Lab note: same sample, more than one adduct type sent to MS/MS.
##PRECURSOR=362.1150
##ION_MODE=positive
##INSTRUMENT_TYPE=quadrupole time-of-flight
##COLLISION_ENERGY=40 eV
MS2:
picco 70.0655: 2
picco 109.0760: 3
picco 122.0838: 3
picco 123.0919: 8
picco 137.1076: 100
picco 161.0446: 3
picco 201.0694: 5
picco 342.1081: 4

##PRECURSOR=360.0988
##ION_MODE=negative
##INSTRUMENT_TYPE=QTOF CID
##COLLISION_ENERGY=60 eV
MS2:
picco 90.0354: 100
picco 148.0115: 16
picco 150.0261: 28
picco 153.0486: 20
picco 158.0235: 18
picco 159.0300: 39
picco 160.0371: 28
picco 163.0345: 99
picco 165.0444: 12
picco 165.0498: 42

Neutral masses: 361.1077 from 362.1150 as [M+H]+; 361.1061 from 360.0988 as [M-H]-.
Formula	C15H18F3N3O2S
Fragments	from the [M-H]- precursor, 160.0371 C7H5F3N-; 150.0261 C7H6N2S-; 90.0354 C6H4N-
Name	3,5-diethyl-1-methyl-N-[2-(trifluoromethyl)phenyl]-1H-pyrazole-4-sulfonamide
Smiles	CCc1nn(C)c(CC)c1S(=O)(=O)Nc1ccccc1C(F)(F)F
